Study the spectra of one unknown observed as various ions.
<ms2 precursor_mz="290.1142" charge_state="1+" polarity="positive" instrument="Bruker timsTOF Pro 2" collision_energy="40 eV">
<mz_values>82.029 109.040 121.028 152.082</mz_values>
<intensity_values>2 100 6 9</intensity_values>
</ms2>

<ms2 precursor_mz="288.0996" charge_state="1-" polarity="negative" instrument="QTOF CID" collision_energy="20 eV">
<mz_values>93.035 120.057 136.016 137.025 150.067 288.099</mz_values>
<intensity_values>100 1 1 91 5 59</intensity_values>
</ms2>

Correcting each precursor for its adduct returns 289.1069 from 290.1142 as [M+H]+; 289.1069 from 288.0996 as [M-H]-.
Neutral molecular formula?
C14H15N3O4
Q: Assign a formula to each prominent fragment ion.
from the [M+H]+ precursor, 152.082 C7H10N3O+, 121.028 C7H5O2+, 109.040 C5H5N2O+
Can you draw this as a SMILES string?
Cn1cc(C(=O)NCCOc2ccc(C(=O)O)cc2)cn1
